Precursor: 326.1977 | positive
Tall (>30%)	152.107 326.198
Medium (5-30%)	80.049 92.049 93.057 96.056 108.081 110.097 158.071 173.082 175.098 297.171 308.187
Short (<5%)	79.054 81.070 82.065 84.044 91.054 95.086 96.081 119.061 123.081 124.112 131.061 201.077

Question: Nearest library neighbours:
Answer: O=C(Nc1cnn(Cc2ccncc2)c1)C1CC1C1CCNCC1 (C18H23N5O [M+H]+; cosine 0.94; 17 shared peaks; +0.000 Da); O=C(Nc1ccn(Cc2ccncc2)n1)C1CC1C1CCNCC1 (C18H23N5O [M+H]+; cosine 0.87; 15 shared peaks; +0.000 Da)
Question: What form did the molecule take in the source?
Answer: [M+H-H2O]+
Question: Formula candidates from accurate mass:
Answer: C18H25N5O2 (+0.5 ppm), C18H33NOS2 (+1.8 ppm), C13H25F4N5O (+4.3 ppm), C12H30ClN5O4 (+6.9 ppm), C13H31FN3O4P (-7.7 ppm); 27 CHNOPSFCl formulas within 10 ppm
Question: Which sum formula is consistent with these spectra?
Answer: C18H25N5O2
Question: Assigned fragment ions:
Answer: 297.171 C17H21N4O+, 175.098 C9H11N4+, 173.082 C9H9N4+, 158.071 C9H8N3+, 152.107 C9H14NO+, 108.081 C7H10N+, 93.057 C6H7N+, 80.049 C5H6N+
Question: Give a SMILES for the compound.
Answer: CCC(O)CN1CCN(C(=O)c2cn(C)nc2-c2cccnc2)CC1
Question: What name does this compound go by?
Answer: 1-{4-[1-methyl-3-(pyridin-3-yl)-1H-pyrazole-4-carbonyl]piperazin-1-yl}butan-2-ol
Question: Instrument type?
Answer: Bruker timsTOF Pro 2
Question: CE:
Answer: 20/40/60 eV combined
Question: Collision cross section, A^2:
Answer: 174.8
